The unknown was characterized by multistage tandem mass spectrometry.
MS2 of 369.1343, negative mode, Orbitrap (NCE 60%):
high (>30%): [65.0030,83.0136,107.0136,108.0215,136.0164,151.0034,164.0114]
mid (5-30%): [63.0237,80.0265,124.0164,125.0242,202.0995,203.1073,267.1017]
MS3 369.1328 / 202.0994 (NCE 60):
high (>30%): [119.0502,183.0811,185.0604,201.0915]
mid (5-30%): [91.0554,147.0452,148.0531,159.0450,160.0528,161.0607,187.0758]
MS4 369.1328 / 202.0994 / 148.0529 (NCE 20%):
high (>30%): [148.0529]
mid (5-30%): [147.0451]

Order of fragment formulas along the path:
C21H21O6-, minus C8H7O4 gives C13H14O2-, minus C4H6 gives C9H8O2-
Question: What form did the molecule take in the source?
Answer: [M-H]-
Question: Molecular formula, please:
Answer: C21H22O6
Question: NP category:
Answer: Shikimates and Phenylpropanoids > Isoflavonoids
Question: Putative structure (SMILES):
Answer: COc1cc(C2CC(=O)c3c(O)cc(O)cc3O2)cc(CC=C(C)C)c1O
Question: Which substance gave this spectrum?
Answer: 5'-Prenylhomoeriodictyol
